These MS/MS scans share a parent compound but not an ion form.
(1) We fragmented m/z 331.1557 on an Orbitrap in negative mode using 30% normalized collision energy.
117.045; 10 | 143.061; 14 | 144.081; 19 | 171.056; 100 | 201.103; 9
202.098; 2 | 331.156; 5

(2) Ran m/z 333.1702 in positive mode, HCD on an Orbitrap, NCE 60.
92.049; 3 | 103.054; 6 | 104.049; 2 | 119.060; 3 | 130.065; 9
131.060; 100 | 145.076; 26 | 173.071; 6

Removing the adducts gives 332.1630 from 331.1557 as [M-H]-; 332.1629 from 333.1702 as [M+H]+.
FORMULA	C20H20N4O
FRAGMENTS	from the [M+H]+ precursor, 173.071 C10H9N2O+, 145.076 C9H9N2+, 131.060 C8H7N2+, 130.065 C9H8N+, 103.054 C8H7+
SMILES	CC(c1cccc(C#N)c1)N(C)C(=O)CCc1[nH]nc2ccccc12
NAME	N-[1-(3-cyanophenyl)ethyl]-3-(1H-indazol-3-yl)-N-methylpropanamide
